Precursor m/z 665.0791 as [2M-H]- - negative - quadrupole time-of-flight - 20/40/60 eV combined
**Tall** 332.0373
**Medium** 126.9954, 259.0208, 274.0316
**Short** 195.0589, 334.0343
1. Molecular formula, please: C13H16ClNO5S
2. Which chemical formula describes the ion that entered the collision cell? C26H31Cl2N2O10S2-
3. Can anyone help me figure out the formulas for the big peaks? 332.0373 C13H15ClNO5S-, 274.0316 C11H13ClNO3S-, 126.9954 C6H4ClO-
4. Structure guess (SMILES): O=C(O)CNS(=O)(=O)c1cc(Cl)ccc1OCC1CCC1
